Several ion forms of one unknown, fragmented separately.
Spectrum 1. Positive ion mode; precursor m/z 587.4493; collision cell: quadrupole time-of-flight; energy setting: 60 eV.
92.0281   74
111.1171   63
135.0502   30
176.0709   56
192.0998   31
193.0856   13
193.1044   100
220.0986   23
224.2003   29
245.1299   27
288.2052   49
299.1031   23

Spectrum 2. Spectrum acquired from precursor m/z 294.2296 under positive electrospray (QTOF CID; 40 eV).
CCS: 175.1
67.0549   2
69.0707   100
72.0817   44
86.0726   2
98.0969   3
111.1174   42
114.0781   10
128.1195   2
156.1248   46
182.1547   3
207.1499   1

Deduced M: 293.2210 from 587.4493 as [2M+H]+; 293.2223 from 294.2296 as [M+H]+.
Give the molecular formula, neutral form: C15H27N5O. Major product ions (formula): from the [M+H]+ precursor, 156.1248 C6H14N5+; 114.0781 C3H8N5+; 111.1174 C8H15+; 72.0817 C4H10N+; 69.0707 C5H9+. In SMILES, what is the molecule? CC(C)N(CCc1nn[nH]n1)C(=O)C1CCCCCCC1.
